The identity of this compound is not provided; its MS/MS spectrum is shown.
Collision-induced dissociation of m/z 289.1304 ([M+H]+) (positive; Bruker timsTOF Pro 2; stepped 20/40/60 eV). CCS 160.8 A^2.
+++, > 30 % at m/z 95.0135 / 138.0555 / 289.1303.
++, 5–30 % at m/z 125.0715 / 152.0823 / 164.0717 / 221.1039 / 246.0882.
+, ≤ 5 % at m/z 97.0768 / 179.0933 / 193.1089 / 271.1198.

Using [M+H]+, the arithmetic 289.1304 - 1.0073 gives 288.1231 Da for M.
10 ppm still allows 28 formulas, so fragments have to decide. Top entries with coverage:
C12H21N2O4P -2.7 ppm, 100%
C14H16N4O3 +3.1 ppm, 100%
C9H17ClN8O +6.0 ppm, 100%
Tied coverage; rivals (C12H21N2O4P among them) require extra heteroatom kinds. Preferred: C14H16N4O3, +3.1 ppm, RDBE 9.
Fragment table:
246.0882 C12H12N3O3+, loss of C2H5N
221.1039 C10H13N4O2+, loss of C4H4O
164.0717 C9H10NO2+, loss of C5H7N3O
152.0823 C7H10N3O+, loss of C7H7NO2
138.0555 C7H8NO2+, loss of C7H9N3O
125.0715 C6H9N2O+, loss of C8H8N2O2
95.0135 C5H3O2+, loss of C9H14N4O
Here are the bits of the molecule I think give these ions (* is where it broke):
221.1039 *C(=O)N1CCN(c2nccn(C)c2=O)CC1
164.0717 *CCN(CC*)C(=O)c1ccco1
95.0135 *C(=O)c1ccco1
ID: Cn1ccnc(N2CCN(C(=O)c3ccco3)CC2)c1=O  FORMULA: C14H16N4O3
